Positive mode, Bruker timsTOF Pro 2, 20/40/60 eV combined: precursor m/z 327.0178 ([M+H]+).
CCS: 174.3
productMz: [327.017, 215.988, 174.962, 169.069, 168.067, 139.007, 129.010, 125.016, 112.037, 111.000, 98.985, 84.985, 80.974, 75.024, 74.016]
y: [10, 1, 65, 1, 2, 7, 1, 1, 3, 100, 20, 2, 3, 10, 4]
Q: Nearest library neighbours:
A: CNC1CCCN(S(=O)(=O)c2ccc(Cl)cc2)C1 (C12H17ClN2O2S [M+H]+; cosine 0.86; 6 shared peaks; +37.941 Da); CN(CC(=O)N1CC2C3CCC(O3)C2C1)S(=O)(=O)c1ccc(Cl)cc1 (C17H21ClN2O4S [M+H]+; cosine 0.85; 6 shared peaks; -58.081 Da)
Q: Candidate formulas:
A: C11H10ClF3N2O2S (+0.5 ppm), C9H13Cl2N4O3P (+0.9 ppm), C11H13ClF2N2OS2 (-6.3 ppm); 110 CHNOPSFCl formulas within 10 ppm
Q: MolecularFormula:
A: C11H10ClF3N2O2S
Q: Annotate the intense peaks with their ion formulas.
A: 174.962 C6H4ClO2S+; 112.037 C3H5F3N+
Q: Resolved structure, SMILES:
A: N#CCCN(CC(F)(F)F)S(=O)(=O)c1ccc(Cl)cc1
Q: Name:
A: 4-chloro-N-(2-cyanoethyl)-N-(2,2,2-trifluoroethyl)benzene-1-sulfonamide
